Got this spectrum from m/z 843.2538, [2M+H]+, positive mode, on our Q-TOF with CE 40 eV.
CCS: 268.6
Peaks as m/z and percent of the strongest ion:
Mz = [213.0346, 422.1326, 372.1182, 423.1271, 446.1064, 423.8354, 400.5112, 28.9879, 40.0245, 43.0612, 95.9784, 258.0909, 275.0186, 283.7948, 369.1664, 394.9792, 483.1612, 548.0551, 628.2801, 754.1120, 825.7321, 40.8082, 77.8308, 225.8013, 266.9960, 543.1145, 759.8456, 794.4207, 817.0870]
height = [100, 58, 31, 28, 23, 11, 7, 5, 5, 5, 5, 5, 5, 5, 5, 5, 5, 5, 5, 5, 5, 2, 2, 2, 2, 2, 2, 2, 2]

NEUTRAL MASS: 421.1227
FORMULA: C20H24ClN3O3S
GROUPS: sulfone, urea, benzene ring, pyridine, piperidine, aryl chloride
SMILES: CC1(c2ccc(Cl)cc2)CCN(C(=O)NCc2ncccc2S(C)(=O)=O)CC1
NAME: 4-(4-chlorophenyl)-N-[(3-methanesulfonylpyridin-2-yl)methyl]-4-methylpiperidine-1-carboxamide
